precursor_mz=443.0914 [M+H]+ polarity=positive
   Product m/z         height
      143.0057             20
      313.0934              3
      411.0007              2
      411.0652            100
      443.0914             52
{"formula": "C21H16ClFN4O4", "smiles": "c1(C)c(C(=O)OC)cccc1-n1ccn2c(=O)n(Cc3c(F)cccc3Cl)nc2c1=O", "instrument": "Orbitrap ID-X", "collision_energy": "20% (normalized)"}
